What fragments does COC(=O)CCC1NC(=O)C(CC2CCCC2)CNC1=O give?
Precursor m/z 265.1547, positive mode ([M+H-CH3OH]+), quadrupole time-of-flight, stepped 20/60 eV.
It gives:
STRONG, 30-100%: m/z 78.0482 [C6H6+], 95.0495 [C6H7O+], 117.0707 [C9H9+], 137.0968 [C9H13O+], 154.1242 [C9H16NO+]
MEDIUM, 5-30%: m/z 198.0653
CCS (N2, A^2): 170.0
